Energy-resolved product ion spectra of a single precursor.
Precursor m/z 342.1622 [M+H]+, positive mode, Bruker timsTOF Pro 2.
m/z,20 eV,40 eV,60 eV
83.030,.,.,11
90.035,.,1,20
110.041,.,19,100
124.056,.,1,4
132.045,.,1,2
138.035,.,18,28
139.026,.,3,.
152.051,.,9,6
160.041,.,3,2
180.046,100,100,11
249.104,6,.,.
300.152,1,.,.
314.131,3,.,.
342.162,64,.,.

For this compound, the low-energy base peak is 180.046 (C9H7FNO2+) and the high-energy base peak is 110.041 (C6H5FN+).
- Annotate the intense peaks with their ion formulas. 180.046 C9H7FNO2+; 138.035 C7H5FNO+; 110.041 C6H5FN+
- What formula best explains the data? C19H20FN3O2
- Structure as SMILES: CC(=O)Nc1cc(C(=O)N2CCC(Nc3ccccc3)C2)ccc1F
